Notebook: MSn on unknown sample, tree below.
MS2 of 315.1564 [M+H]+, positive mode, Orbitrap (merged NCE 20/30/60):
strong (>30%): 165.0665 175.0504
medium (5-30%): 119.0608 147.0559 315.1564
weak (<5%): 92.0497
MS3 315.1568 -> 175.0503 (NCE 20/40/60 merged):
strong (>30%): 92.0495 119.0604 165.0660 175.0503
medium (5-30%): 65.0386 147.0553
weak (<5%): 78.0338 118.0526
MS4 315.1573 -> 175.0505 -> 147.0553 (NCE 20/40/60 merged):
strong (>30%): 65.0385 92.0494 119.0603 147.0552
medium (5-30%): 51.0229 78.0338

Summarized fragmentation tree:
C15H19N6O2+ -(C6H12N4)-> C9H7N2O2+ -(CO)-> C8H7N2O+
Question: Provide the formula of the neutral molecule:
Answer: C15H18N6O2
Question: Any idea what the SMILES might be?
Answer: CC(C)c1n[nH]c(CNC(=O)c2ccc3[nH]c(=O)n(C)c3c2)n1
